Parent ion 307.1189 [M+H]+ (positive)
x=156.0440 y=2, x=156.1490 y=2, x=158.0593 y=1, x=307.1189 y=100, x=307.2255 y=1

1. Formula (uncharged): C17H14N4O2
2. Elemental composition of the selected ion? C17H15N4O2+
3. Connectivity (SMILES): O=C(c1cncc2ccccc12)N1CCc2c(nc[nH]c2=O)C1
4. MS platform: Orbitrap ID-X
5. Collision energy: NCE 20%
